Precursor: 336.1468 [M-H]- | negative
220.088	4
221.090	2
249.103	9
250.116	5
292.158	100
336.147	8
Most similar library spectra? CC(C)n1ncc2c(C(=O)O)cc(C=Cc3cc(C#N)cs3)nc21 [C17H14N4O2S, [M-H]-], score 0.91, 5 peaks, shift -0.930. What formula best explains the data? C18H19N5O2. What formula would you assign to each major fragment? 292.158 C17H18N5-. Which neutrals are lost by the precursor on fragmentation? CO2 (carbon dioxide) to 292.158. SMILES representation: CC(C)n1ncc2c(C(=O)O)cc(C=Cc3cc4n(n3)CCC4)nc21. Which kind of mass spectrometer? Bruker timsTOF Pro 2. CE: 20/40/60 eV combined. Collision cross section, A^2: 212.0.
